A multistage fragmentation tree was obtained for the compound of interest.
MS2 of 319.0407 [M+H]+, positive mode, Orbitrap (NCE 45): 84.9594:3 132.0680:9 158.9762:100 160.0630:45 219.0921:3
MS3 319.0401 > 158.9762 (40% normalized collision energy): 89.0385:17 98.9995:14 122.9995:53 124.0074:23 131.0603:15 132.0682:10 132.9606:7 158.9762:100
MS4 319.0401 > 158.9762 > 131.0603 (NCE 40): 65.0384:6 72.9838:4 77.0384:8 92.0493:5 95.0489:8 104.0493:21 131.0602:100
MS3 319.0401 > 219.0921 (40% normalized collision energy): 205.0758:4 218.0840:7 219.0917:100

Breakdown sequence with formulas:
C16H13Cl2N2O+ -(C9H8N2O)-> C7H5Cl2+
C16H13Cl2N2O+ -(CH2Cl2O)-> C15H11N2+
Q: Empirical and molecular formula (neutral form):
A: C16H12Cl2N2O
Q: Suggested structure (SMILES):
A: Cc1nc2ccccc2n(Cc2c(Cl)cccc2Cl)c1=O
